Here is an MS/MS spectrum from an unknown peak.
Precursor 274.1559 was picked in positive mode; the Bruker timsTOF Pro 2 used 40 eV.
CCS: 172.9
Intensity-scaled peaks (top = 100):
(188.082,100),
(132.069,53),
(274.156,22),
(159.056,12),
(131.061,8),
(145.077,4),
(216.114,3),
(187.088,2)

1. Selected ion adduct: [M+H]+
2. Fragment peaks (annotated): 188.082 C10H10N3O+, 159.056 C9H7N2O+, 132.069 C8H8N2+, 131.061 C8H7N2+
3. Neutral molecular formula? C15H19N3O2
4. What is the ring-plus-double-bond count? 8
5. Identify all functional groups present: amide, alcohol, benzene ring, imidazole
6. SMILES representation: Cn1cnc2cc(C(=O)N3CC(C(C)(C)O)C3)ccc21
